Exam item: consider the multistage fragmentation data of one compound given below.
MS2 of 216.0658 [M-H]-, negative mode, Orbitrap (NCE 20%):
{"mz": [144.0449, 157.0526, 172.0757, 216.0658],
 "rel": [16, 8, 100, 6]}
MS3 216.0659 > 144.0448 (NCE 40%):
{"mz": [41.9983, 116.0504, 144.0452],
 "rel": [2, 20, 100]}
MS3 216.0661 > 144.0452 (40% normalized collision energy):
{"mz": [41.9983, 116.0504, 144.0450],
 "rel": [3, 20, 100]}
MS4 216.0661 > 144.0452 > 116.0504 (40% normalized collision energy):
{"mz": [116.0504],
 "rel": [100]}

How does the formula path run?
C12H10NO3- -(C3H4O2)-> C9H6NO- -(CO)-> C8H6N-
Question: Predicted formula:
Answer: C12H11NO3
Question: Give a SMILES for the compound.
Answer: O=C(O)C(C)n1ccc2ccccc2c1=O
